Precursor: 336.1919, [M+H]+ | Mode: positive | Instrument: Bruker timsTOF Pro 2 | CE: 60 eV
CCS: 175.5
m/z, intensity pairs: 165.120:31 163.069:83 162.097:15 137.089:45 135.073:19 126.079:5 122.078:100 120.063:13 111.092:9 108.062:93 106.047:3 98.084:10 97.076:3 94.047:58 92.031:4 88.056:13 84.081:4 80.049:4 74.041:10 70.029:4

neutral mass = 335.1843
precursor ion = C15H28F2N3OS+
formula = C15H27F2N3OS
smiles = CCSC1CCC(NC(=O)N2CCCN(CC(F)F)CC2)C1
name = 4-(2,2-difluoroethyl)-N-[3-(ethylsulfanyl)cyclopentyl]-1,4-diazepane-1-carboxamide
